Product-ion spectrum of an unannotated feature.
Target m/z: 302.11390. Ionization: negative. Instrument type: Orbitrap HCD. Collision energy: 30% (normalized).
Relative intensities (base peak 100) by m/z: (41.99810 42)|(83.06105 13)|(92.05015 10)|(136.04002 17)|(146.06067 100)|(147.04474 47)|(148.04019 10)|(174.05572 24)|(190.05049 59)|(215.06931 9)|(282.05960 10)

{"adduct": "[M-H]-", "neutral_mass": "303.1219", "formula": "C15H17N3O4", "smiles": "c1cc(NC(=O)CCc2nc(C(C)C)no2)ccc1C(=O)O"}
